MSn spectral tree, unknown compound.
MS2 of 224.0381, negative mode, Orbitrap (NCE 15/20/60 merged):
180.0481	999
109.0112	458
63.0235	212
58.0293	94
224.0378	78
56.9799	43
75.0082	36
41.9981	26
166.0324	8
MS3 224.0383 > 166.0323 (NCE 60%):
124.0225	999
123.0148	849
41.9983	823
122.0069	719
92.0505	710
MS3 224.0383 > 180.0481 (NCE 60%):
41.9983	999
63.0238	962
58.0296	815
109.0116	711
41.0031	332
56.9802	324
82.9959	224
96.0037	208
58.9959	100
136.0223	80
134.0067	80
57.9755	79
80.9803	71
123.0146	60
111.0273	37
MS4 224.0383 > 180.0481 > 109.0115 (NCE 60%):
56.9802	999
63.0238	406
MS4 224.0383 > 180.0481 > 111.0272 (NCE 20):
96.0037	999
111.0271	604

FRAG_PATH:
C10H10NO3S- -(C2H2O2)-> C8H8NOS-
C10H10NO3S- -(CO2)-> C9H10NOS- -(C3H5NO)-> C6H5S-
C10H10NO3S- -(CO2)-> C9H10NOS- -(C3H3NO)-> C6H7S-
{"adduct": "[M-H]-", "formula": "C10H11NO3S", "smiles": "CC(=O)N1CCc2sc(C(=O)O)cc2C1"}
